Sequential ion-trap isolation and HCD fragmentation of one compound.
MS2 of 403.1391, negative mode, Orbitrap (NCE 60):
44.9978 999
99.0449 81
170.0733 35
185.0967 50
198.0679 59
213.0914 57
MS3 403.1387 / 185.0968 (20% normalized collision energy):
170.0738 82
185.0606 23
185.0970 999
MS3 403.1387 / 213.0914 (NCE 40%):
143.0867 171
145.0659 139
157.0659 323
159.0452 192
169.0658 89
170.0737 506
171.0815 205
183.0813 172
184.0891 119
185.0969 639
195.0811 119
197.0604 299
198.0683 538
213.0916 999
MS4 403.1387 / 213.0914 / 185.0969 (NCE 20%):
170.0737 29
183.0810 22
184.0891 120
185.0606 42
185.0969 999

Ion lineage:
C21H23O8-, minus C8H10O7 gives C13H13O-
C21H23O8-, minus C7H10O6 gives C14H13O2-, minus CO gives C13H13O-
Q: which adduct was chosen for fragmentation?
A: [M+HCOO]-
Q: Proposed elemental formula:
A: C20H22O6
Q: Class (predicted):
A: Fatty Acyls / Fatty acid esters
Q: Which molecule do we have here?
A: Deoxypumilin
Q: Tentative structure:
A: C=C1C(=O)OC2C3C(C)=CC(=O)C3=C(C)C(OC(=O)C(C)=CC)C(O)C12
Q: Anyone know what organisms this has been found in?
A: Blainvillea acmella
